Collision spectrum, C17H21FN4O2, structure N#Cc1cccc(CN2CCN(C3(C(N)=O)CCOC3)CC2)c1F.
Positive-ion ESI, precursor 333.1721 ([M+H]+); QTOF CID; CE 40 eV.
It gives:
Strong [30-100%]: 154.111 [C8H14N2O+] 288.151 [C16H19FN3O+]
Medium [5-30%]: 112.076 [C6H10NO+] 134.040 [C8H5FN+] 177.082 [C10H10FN2+] 189.083 [C11H10FN2+] 191.098 [C11H12FN2+] 216.093 [C12H11FN3+] 217.101 220.125 [C12H15FN3+] 232.125 [C13H15FN3+] 260.119 [C14H15FN3O+]
CCS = 175.6
